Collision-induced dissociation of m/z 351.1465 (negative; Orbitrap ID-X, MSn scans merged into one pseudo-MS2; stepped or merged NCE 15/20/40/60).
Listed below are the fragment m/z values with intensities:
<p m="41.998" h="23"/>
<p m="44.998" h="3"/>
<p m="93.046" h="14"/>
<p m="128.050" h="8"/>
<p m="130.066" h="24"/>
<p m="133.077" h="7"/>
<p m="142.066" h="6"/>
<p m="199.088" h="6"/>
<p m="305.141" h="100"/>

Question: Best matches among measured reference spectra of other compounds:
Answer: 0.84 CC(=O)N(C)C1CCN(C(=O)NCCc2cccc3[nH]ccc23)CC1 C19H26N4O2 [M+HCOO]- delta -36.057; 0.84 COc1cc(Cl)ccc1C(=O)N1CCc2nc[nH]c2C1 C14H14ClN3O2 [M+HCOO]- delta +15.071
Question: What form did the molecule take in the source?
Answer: [M+HCOO]-
Question: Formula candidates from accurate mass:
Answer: C18H18N4O (+0.8 ppm), C14H23FO6 (+1.4 ppm), C18H26S2 (+2.3 ppm); 12 CHNOPSFCl formulas within 5 ppm
Question: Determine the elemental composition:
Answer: C18H18N4O
Question: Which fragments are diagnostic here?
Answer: 41.998 = cyanate
Question: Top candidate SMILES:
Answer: O=C(Cc1c[nH]c2ccccc12)NC1CN(c2ccccn2)C1
